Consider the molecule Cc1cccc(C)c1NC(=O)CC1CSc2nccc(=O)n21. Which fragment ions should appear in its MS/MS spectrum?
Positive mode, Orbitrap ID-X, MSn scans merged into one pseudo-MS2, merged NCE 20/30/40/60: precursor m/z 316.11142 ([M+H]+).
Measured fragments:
68.01296 41
79.05411 5
80.04935 7
91.05413 4
103.05411 4
105.06978 8
108.04427 52
117.05718 4
120.08068 8
130.06503 14
131.07284 5
132.08069 6
144.08069 26
145.08852 21
146.05992 4
160.11197 11
167.02732 37
188.10683 100
195.02214 62
316.11261 22
